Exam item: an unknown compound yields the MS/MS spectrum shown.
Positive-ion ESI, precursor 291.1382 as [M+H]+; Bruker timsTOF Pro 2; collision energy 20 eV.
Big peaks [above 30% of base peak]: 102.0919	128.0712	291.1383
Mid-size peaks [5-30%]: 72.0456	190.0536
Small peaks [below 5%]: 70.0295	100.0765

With [M+H]+ as the ion type, we get M = 291.1382 - 1.0073 = 290.1309.
Elemental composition C12H22N2O4S (+3.1 ppm, RDBE 3), picked from 26 formulas within 10 ppm.
Key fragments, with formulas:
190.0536 C7H12NO3S+, loss of C5H11NO
128.0712 C6H10NO2+, loss of C6H13NO2S
102.0919 C5H12NO+, loss of C7H11NO3S
72.0456 C3H6NO+, loss of C9H17NO3S
Here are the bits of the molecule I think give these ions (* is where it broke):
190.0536 *C(=O)NCC1CCCCS1(=O)=O
128.0712 *C(=O)N1CCOCC1C
102.0919 *N1CCOCC1C
Best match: CC1COCCN1C(=O)NCC1CCCCS1(=O)=O [C12H22N2O4S]
